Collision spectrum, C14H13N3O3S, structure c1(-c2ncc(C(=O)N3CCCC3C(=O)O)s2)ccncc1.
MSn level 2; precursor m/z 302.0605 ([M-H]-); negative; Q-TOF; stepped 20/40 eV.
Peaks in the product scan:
112.997 (3)  154.033 (16)  161.018 (89) [C8H5N2S-]  201.048 (4)  230.041 (4) [C11H8N3OS-]  258.070 (100) [C13H12N3OS-]
CCS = 172.7
